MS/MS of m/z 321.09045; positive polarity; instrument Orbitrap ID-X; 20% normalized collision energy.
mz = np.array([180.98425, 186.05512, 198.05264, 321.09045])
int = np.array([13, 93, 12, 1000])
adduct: [M+H]+
candidate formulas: C15H16N2O4S (+0.3 ppm), C23H12O2 (-1.7 ppm), C8H11ClF2N10 (+2.2 ppm), C8H22ClN4O3PS (-2.2 ppm); 43 CHNOPSFCl formulas within 5 ppm
formula: C15H16N2O4S
smiles: COc1cc(C(=O)N2CCS(=O)(=O)CC2)c2ccccc2n1
